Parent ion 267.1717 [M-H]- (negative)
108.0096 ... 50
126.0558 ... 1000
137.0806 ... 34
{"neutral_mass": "268.1787", "candidate_formulas": "C14H24N2O3 (+1.1 ppm), C12H26F2N2S (+1.9 ppm), C12H21FN6 (-8.2 ppm); 10 CHNOPSFCl formulas within 10 ppm", "formula": "C14H24N2O3", "fragments": "126.0558 C6H8NO2-, 108.0096 C5H2NO2-", "smiles": "CN(C(=O)CN1CCC(C(=O)O)C1)C1CCCCC1", "name": "1-{[cyclohexyl(methyl)carbamoyl]methyl}pyrrolidine-3-carboxylic acid", "instrument": "Bruker timsTOF Pro 2", "collision_energy": "40 eV", "ccs": "175.7"}
